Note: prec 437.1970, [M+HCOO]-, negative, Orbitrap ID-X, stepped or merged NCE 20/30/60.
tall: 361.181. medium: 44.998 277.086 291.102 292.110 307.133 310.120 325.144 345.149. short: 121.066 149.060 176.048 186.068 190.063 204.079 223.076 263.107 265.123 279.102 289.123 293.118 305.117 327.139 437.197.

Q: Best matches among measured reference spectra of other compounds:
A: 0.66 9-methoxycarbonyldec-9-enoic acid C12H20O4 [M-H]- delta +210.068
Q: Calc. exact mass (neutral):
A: 392.1999
Q: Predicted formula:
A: C22H29FO5
Q: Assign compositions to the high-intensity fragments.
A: 361.181 C21H26FO4-, 325.144 C20H21O4-, 310.120 C19H18O4-, 307.133 C20H19O3-, 292.110 C19H16O3-
Q: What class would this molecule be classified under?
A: Lipids and lipid-like molecules > Steroids and steroid derivatives > Hydroxysteroids
Q: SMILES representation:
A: CC1CC2C3CCC4=CC(=O)C=CC4(C)C3(F)C(O)CC2(C)C1(O)C(=O)CO
